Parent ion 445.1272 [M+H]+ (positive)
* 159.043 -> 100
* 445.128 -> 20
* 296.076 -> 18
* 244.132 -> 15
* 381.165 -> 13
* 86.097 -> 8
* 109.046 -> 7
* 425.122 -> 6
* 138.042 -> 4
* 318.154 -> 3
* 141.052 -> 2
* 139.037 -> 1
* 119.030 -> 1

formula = C17H19F3N6O3S
neutral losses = FH (hydrogen fluoride) to 425.122
rdbe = 10
smiles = CC(C)CC(NS(=O)(=O)Cc1cccc(C(F)(F)F)c1)c1nc(-c2nnc[nH]2)no1
instrument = Bruker timsTOF Pro 2
collision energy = stepped 20/40/60 eV
ccs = 196.1
